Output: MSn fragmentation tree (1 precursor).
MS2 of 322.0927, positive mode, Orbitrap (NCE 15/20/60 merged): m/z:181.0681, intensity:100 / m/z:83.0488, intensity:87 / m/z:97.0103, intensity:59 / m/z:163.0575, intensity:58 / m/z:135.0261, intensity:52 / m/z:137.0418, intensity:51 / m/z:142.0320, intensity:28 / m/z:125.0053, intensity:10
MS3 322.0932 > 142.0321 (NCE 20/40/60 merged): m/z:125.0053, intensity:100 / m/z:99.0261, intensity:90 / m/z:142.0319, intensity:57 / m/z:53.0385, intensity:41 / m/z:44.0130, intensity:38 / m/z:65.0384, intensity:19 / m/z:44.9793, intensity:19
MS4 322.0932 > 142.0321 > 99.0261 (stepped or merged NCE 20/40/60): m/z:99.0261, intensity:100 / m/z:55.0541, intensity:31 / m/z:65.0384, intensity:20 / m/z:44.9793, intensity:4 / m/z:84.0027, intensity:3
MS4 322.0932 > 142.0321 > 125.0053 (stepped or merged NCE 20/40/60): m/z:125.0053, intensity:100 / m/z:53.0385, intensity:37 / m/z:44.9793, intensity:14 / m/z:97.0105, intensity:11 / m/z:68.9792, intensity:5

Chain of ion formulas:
C16H20NO2S2+ -(C10H12OS)-> C6H8NOS+ -(CHNO)-> C5H7S+
C16H20NO2S2+ -(C10H12OS)-> C6H8NOS+ -(H3N)-> C6H5OS+
State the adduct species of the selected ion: [M+H]+. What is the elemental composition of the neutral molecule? C16H19NO2S2. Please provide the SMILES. Cc1csc(C(=O)NC(c2cccs2)C2CCOCC2)c1.
